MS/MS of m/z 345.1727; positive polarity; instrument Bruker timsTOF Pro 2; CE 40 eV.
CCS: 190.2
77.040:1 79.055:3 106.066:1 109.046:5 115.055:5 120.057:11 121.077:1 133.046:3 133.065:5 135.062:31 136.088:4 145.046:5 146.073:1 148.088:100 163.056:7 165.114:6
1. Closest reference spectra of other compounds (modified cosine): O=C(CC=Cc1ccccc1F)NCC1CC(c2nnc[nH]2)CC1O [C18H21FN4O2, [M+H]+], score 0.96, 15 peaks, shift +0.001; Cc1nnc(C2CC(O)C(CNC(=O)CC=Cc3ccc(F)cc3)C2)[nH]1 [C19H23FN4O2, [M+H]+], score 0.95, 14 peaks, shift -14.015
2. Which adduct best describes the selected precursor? [M+H]+
3. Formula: C18H21FN4O2
4. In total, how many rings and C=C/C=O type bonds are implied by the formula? 10
5. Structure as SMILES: O=C(CC=Cc1ccc(F)cc1)NCC1CC(c2nnc[nH]2)CC1O
